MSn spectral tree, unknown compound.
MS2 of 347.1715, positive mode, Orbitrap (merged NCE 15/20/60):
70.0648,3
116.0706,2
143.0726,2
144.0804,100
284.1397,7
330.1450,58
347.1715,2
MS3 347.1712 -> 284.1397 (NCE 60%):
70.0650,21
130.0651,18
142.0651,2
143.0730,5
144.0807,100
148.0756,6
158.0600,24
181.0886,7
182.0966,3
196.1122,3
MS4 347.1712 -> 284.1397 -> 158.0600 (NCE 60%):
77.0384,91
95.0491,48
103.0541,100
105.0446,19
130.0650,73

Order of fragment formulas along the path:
C17H23N4O4+ -(CH5NO2)-> C16H18N3O2+ -(C6H10N2O)-> C10H8NO+
ADDUCT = [M+H]+
FORMULA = C17H22N4O4
SMILES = Cc1cccc2c1ccn2CC(=O)NC(CCCNC(N)=O)C(=O)O
